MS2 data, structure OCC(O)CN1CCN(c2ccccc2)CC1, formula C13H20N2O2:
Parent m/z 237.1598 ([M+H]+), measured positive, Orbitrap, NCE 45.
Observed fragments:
#Ion m/z	I(rel)	Annotation
56.049	0.277	C3H6N+
70.065	0.645	C4H8N+
84.081	0.280	C5H10N+
104.049	0.266	C7H6N+
118.086	0.434	C5H12NO2+
120.081	1.000	C8H10N+
132.081	0.633	C9H10N+
160.099	0.726	C10H12N2+
